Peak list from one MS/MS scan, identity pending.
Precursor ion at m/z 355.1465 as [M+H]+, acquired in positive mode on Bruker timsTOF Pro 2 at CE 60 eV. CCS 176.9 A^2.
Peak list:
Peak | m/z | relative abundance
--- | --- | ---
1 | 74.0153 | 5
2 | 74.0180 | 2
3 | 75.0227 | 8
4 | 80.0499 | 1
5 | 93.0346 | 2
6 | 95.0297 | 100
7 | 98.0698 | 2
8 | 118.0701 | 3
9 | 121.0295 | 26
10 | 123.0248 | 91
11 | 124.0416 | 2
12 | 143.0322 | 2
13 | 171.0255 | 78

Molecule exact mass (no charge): 354.1391
Which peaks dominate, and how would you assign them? 171.0255 C8H5F2O2+, 95.0297 C6H4F+, 75.0227 C6H3+, 74.0153 C6H2+
Write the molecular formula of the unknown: C17H20F2N2O4
Proposed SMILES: O=C(C1CCCN1C(=O)c1ccccc1OC(F)F)N1CC(CO)C1
